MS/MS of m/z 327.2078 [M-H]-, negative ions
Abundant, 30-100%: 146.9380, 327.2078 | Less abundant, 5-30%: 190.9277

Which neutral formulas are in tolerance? C20H28N2O2 (0.0 ppm), C11H30FN6O2P (-0.3 ppm), C10H26F2N8O2 (+1.2 ppm), C15H28F4N2O (+4.0 ppm), C13H25FN8O (+4.7 ppm); 11 CHNOPSFCl formulas within 5 ppm. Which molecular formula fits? C20H28N2O2. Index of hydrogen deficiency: 8. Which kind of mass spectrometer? Orbitrap ID-X. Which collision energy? 20% (normalized).
